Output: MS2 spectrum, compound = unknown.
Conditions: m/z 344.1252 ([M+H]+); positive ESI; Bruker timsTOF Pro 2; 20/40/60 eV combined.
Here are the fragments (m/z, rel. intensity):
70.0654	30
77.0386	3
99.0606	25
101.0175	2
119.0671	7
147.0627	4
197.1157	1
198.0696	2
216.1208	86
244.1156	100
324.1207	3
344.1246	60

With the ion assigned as [M+H]+, the free molecule has mass 344.1252 - 1.0073 = 343.1179.
Mass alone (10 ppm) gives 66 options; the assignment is C15H19F2N3O2S, error +3.8 ppm, RDBE 7.
Sub-formulas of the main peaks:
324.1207 C15H19FN3O2S+, loss of hydrogen fluoride (FH)
147.0627 C7H9F2O+, loss of C8H11N3OS
119.0671 C6H9F2+, loss of C9H11N3O2S
99.0606 C6H8F+, loss of C9H12FN3O2S
77.0386 C6H5+, loss of C9H15F2N3O2S
70.0654 C4H8N+, loss of C11H12F2N2O2S; pyrrolinium (proline/pyrrolidine immonium)
Matched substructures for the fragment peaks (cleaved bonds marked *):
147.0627 *C(=O)C1CCC(F)(F)CC1
119.0671 *C1CCC(F)(F)CC1
70.0654 *C1CCCN1*
Compound: O=C(Nc1nccs1)C1CCCN1C(=O)C1CCC(F)(F)CC1; Formula: C15H19F2N3O2S
A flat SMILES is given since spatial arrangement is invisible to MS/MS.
